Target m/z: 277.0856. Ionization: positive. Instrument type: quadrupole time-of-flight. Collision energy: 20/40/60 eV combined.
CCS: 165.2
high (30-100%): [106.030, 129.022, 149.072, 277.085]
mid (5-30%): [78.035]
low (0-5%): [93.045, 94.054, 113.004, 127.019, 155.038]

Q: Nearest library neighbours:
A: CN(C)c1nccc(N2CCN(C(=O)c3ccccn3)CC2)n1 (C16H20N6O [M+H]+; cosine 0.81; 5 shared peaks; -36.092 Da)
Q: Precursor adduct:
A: [M+H]+
Q: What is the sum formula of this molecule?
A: C13H13ClN4O
Q: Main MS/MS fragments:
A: 149.072 C8H9N2O+; 129.022 C5H6ClN2+; 106.030 C6H4NO+; 93.045 C5H5N2+; 78.035 C5H4N+
Q: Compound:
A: N-{2-[(3-chloropyridin-4-yl)amino]ethyl}pyridine-3-carboxamide
Q: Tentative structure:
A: O=C(NCCNc1ccncc1Cl)c1cccnc1
